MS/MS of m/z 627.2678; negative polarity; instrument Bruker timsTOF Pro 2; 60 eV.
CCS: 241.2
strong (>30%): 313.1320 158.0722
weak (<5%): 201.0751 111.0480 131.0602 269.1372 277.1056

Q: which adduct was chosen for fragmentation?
[2M-H]-
Neutral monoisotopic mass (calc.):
314.1379
Identify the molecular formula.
C16H18N4O3
State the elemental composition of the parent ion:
C32H35N8O6-
DBE:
10
Which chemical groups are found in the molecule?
carboxylic acid; amide; benzene ring
Give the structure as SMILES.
C(=O)(O)C1CCC(NC(=O)c2ccc(-n3cncn3)cc2C)C1
